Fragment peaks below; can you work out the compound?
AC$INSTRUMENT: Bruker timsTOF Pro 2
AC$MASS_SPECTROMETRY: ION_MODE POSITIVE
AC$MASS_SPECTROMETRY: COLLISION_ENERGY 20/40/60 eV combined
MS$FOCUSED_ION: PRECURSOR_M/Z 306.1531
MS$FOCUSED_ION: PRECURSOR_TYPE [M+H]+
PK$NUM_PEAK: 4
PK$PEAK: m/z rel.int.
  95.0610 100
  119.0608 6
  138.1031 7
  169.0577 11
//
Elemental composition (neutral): C15H17F2N5. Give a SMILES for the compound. CC(NCc1cnn(C)c1)c1nc2ccccc2n1C(F)F. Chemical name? {1-[1-(difluoromethyl)-1H-1,3-benzodiazol-2-yl]ethyl}[(1-methyl-1H-pyrazol-4-yl)methyl]amine.
